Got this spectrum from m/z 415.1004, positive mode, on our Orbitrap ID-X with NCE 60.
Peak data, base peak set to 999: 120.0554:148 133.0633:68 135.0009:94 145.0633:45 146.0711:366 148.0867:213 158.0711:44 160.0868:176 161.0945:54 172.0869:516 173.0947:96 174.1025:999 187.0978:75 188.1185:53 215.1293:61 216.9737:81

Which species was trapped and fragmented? [M+H]+
What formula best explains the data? C18H18N6O2S2
What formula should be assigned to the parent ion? C18H19N6O2S2+
How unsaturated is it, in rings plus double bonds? 13
Present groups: sulfonamide; benzene ring; pyridine; pyrrolidine; imidazole
Canonical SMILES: CCn1c(C2CCN(S(=O)(=O)c3cccc4nsnc34)C2)nc2cccnc21
Name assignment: 4-[(3-{3-ETHYL-3H-IMIDAZO[4,5-B]PYRIDIN-2-YL}PYRROLIDIN-1-YL)SULFONYL]-2,1,3-BENZOTHIADIAZOLE
